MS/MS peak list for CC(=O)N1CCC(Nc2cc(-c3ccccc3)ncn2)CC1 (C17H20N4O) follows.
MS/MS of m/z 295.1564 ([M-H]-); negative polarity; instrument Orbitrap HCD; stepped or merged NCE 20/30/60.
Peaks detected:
**large (above 30% of base peak)** 170.071 253.145 295.155
**medium (5-30%)** 169.075 196.087
